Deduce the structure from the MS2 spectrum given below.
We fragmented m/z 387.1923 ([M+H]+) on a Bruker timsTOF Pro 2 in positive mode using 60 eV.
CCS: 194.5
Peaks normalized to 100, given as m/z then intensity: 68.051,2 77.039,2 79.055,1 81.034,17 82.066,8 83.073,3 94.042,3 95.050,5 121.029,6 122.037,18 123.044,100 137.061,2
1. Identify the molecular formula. C21H26N2O5
2. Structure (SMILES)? COc1ccccc1OCC(=O)N1CCC(NC(=O)c2cc(C)oc2C)CC1
